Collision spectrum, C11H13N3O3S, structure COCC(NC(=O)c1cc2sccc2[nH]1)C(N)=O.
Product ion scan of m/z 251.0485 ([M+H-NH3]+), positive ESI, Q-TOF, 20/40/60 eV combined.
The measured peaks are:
91.055 (62), 94.995 (37), 122.007 (38), 148.020 (3), 150.001 (100), 151.014 (2)
Collision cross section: 160.3
